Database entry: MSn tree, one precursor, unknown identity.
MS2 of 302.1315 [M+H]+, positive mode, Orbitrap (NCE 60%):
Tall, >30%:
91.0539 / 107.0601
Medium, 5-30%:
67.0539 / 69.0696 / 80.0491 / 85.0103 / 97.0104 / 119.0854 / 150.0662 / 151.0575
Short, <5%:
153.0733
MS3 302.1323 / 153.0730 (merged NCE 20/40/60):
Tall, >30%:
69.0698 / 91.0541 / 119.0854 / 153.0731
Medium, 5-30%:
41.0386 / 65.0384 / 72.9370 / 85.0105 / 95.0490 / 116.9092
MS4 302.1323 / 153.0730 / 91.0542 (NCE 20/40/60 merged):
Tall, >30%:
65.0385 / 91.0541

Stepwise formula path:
C16H20N3OS+, minus C7H7N3O gives C9H13S+
- Based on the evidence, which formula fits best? C16H19N3OS
- Assigned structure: O=C(NCCc1cncnc1)C1(c2cccs2)CCCC1
